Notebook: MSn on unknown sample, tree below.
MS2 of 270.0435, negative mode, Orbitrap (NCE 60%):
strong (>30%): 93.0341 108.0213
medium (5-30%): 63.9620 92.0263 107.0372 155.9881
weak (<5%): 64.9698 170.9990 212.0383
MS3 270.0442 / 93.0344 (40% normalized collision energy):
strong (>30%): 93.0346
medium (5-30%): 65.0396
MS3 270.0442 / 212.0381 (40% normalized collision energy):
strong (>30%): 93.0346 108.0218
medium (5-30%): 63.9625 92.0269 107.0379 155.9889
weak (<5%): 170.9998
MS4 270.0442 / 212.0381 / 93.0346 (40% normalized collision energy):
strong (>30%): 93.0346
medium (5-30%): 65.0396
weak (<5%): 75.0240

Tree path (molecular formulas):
C11H12NO5S-, minus C5H7NO4S gives C6H5O-
C11H12NO5S-, minus C2H2O2 gives C9H10NO3S-, minus C3H5NO2S gives C6H5O-
Ionized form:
[M-H]-
Formula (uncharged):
C11H13NO5S
Suggested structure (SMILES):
C=CCNS(=O)(=O)c1ccc(OCC(=O)O)cc1
